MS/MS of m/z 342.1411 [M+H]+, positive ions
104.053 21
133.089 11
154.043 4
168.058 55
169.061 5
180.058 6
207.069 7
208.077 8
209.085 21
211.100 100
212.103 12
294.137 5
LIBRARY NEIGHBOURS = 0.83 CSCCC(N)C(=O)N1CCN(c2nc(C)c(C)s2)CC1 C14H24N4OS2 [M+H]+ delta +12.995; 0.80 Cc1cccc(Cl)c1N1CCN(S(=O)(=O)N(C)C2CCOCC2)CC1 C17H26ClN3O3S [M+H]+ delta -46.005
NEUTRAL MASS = 341.1329
CANDIDATE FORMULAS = C16H24ClN3OS (+2.8 ppm), C15H26Cl2FNO2 (+4.0 ppm), C17H19N5OS (+8.2 ppm); 56 CHNOPSFCl formulas within 10 ppm
FORMULA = C16H24ClN3OS
FRAGMENTS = 211.100 C11H16ClN2+, 209.085 C11H14ClN2+, 168.058 C9H11ClN+
SMILES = CSCCC(N)C(=O)N1CCN(c2cc(Cl)ccc2C)CC1
INSTRUMENT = Bruker timsTOF Pro 2
COLLISION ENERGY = 40 eV
